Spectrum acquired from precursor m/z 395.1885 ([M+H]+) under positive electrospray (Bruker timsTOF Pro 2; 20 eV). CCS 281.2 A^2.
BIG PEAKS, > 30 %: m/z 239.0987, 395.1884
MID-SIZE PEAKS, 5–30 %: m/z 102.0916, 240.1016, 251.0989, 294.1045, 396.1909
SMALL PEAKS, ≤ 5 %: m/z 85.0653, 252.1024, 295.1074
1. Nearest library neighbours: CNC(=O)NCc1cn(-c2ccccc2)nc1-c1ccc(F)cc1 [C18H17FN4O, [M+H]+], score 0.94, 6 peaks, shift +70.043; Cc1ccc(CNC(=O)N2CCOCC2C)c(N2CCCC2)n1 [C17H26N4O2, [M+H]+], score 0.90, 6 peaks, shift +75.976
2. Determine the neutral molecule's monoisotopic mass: 394.1805
3. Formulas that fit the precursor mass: C22H23FN4O2 (+1.8 ppm), C14H27F5N4OS (-3.4 ppm), C11H23FN10O5 (-6.3 ppm); 98 CHNOPSFCl formulas within 10 ppm
4. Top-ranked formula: C22H23FN4O2
5. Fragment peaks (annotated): 294.1045 C17H13FN3O+, 251.0989 C16H12FN2+, 239.0987 C15H12FN2+, 102.0916 C5H12NO+
6. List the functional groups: urea; benzene ring; pyrazole; aryl fluoride
7. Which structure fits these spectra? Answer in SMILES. O=C(NCc1cn(-c2ccccc2)nc1-c1ccc(F)cc1)NC1CCCOC1
